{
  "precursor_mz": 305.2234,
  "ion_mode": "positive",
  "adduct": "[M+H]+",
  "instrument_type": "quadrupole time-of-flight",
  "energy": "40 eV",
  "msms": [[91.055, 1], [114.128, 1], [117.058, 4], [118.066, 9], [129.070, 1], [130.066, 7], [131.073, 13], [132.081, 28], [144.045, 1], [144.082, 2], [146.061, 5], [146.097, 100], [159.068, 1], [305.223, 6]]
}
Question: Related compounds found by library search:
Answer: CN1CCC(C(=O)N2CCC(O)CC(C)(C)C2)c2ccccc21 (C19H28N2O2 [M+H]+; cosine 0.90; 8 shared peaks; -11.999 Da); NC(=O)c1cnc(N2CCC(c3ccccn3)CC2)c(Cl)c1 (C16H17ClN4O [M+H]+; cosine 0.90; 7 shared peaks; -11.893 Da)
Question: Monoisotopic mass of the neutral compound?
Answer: 304.2151
Question: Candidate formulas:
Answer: C16H33O3P (-2.0 ppm), C18H28N2O2 (+3.4 ppm), C13H29ClN6 (+6.2 ppm), C11H25FN8O (+8.5 ppm), C23H28 (-9.8 ppm); 10 CHNOPSFCl formulas within 10 ppm
Question: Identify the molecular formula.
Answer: C18H28N2O2
Question: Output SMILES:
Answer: CCC(NC(=O)C1CCN(C)c2ccccc21)C(O)C(C)C
